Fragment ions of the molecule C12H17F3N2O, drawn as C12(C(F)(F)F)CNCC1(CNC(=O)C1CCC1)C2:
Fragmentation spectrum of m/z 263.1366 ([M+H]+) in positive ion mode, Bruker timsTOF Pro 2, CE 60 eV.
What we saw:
Product m/z     rel_int  assignment
     75.025        0.06
     77.021        0.11     C3H3F2+
     77.040        0.20
     80.051        0.32
     93.058        0.06      C6H7N+
     94.066        1.00
     95.030        0.36
     97.046        0.18
    104.032        0.29    C4H4F2N+
    115.036        0.26
    116.032        0.28
    124.038        0.10    C4H5F3N+
    124.056        0.13
    127.036        0.13
    136.038        0.09    C5H5F3N+
    142.047        0.06    C7H6F2N+
    144.062        0.13    C7H8F2N+
    148.038        0.06    C6H5F3N+
    162.052        0.09    C7H7F3N+
    164.069        0.24    C7H9F3N+
Collision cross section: 154.0
